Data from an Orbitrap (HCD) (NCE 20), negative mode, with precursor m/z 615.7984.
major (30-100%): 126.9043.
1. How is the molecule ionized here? [M+HCOO]-
2. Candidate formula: C11H12I3NO2
3. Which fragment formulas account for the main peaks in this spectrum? 126.9043 I-
4. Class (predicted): Phenylpropanoids and polyketides > Phenylpropanoic acids
5. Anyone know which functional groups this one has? carboxylic acid; aniline nitrogen; benzene ring
6. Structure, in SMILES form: CCC(Cc1c(I)cc(I)c(N)c1I)C(=O)O
7. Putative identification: Iopanoic acid
